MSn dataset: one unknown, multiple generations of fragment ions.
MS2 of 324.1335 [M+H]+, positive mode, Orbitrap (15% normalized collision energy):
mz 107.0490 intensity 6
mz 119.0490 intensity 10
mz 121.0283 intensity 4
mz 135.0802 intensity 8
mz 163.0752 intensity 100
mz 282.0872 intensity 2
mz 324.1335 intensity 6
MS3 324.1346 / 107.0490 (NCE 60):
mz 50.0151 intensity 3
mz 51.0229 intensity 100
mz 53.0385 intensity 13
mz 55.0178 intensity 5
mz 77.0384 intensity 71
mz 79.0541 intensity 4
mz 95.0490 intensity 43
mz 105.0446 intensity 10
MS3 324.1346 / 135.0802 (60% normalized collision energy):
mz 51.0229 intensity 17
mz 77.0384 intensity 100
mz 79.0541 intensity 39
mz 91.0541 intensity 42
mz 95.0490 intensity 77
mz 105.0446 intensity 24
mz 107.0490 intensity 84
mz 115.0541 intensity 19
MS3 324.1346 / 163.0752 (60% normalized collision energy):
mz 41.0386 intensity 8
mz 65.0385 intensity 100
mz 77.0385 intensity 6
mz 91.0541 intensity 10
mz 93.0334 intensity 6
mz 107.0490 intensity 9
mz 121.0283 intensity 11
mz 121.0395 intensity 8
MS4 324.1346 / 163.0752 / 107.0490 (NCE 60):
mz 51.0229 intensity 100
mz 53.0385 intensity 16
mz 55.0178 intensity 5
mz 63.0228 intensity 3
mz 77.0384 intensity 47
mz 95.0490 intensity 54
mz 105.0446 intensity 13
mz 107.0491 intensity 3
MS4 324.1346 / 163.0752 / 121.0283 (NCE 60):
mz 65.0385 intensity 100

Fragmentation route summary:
C18H18N3O3+, minus C11H11N3O2 gives C7H7O+
C18H18N3O3+, minus C9H7N3O2 gives C9H11O+
C18H18N3O3+, minus C8H7N3O gives C10H11O2+, minus C3H4O gives C7H7O+
C18H18N3O3+, minus C8H7N3O gives C10H11O2+, minus C3H6 gives C7H5O2+
1. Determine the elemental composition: C18H17N3O3
2. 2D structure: CCCOc1ccccc1C(=O)Nc1nonc1-c1ccccc1
